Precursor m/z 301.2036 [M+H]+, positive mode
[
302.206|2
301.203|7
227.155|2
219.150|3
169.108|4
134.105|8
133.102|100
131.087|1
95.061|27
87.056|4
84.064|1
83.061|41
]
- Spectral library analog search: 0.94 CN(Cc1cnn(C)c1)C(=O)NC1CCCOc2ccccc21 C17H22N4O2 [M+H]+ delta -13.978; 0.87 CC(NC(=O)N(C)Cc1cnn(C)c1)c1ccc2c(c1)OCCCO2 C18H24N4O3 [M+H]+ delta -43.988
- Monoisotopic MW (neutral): 300.1950
- Assigned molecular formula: C17H24N4O
- Resolved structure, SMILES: Cc1cc(C)cc(C(C)NC(=O)N(C)Cc2cnn(C)c2)c1
- MS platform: Bruker timsTOF Pro 2
- CE: 20 eV
